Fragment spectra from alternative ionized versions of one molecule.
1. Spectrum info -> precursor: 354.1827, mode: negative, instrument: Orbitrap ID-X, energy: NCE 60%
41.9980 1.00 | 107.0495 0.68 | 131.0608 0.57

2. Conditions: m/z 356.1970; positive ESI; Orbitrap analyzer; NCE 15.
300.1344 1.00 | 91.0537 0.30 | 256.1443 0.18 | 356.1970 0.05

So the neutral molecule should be 355.1900 from 354.1827 as [M-H]-, 355.1897 from 356.1970 as [M+H]+.
{"formula": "C20H25N3O3", "fragments": "from the [M-H]- precursor, 131.0608 C8H7N2-, 41.9980 CNO-", "smiles": "CC(C)(C)n1nc(C2CCC(=O)C2)cc1NC(=O)OCc1ccccc1"}
